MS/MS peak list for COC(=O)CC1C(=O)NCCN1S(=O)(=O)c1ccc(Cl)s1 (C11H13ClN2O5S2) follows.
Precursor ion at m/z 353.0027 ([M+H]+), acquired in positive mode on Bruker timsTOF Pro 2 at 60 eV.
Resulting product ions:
strong (>30%) at m/z 104.956.
medium (5-30%) at m/z 72.984, 116.956 [C4H2ClS+], 132.951.
CCS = 170.5
